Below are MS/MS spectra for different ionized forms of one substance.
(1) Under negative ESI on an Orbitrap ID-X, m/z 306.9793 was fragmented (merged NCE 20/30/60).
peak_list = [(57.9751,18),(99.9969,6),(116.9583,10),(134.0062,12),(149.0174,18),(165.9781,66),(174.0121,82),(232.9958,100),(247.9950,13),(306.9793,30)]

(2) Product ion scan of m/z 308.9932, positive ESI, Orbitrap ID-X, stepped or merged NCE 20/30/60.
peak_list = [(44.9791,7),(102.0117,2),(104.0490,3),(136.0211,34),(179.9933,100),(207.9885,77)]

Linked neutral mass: 307.9866 from 306.9793 as [M-H]-, 307.9859 from 308.9932 as [M+H]+
Q: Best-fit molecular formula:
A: C11H8N4OS3
Q: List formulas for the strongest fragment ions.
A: from the [M-H]- precursor, 165.9781 C7H4NS2-; 134.0062 C7H4NS-; 99.9969 C2H2N3S-; 57.9751 CNS-
Q: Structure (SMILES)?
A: n1ncsc1NC(=O)CSc1nc2ccccc2s1
